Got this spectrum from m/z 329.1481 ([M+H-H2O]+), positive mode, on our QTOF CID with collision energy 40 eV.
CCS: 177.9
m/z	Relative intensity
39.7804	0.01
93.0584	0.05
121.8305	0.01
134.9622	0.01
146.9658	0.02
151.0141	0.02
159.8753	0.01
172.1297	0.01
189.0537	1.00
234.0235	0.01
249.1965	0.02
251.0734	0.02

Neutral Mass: 346.1504
Formula: C16H21F3N2O3
Smiles: COc1ccc(C(NC(=O)NCCC2(O)CCC2)C(F)(F)F)cc1
